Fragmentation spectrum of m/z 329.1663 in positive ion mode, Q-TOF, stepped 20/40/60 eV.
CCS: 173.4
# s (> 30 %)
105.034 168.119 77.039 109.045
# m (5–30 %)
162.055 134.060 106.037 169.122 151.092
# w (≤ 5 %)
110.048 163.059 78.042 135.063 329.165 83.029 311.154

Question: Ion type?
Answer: [M+H]+
Question: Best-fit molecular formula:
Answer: C19H21FN2O2
Question: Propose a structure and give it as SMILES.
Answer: CC(CCc1cccc(F)c1)NC(=O)CNC(=O)c1ccccc1
